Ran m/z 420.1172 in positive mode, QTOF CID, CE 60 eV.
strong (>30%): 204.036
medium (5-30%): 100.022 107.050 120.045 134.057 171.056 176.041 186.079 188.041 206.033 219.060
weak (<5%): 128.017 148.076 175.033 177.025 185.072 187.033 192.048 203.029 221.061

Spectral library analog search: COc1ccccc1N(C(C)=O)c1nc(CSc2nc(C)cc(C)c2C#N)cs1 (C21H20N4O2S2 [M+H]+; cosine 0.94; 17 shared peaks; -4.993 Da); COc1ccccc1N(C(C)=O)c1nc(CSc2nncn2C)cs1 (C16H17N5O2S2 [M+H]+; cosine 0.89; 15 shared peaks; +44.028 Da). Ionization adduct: [M+H]+. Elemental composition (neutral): C18H21N5O3S2. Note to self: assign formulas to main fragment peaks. 219.060 C11H11N2OS+, 176.041 C9H8N2S+, 120.045 C7H6NO+, 107.050 C7H7O+, 100.022 C4H6NS+. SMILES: CCCn1c(SCc2csc(N(C(C)=O)c3ccccc3OC)n2)n[nH]c1=O.
